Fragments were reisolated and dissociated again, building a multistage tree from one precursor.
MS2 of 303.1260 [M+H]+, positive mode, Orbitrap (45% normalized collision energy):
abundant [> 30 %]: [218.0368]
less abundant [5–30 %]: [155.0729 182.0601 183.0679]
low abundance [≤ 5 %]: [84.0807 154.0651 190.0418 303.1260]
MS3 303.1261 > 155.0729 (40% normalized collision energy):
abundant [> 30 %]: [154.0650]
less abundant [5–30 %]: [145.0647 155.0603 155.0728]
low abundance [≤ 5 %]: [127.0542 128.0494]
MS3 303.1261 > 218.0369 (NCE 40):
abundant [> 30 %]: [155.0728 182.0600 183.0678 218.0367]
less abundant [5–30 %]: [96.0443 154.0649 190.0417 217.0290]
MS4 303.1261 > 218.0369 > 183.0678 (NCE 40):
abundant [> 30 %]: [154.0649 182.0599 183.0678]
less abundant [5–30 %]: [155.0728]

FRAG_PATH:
C17H20ClN2O+ -(C6H11ClNO)-> C11H9N+
C17H20ClN2O+ -(C5H11N)-> C12H9ClNO+ -(Cl)-> C12H9NO+
{"formula": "C17H19ClN2O", "smiles": "Clc1ccccc1Oc1ncccc1CN1CCCCC1"}
